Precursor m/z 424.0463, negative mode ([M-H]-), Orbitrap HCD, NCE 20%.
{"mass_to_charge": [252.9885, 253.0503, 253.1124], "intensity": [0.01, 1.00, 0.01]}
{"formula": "C15H13F2N7O2S2", "rdbe": "12", "class": "Benzenesulfonamides", "name": "Cdk1/2 Inhibitor III", "smiles": "O=S(N)(=O)c1ccc(Nc2nc(N)n(C(=S)Nc3c(F)cccc3F)n2)cc1"}
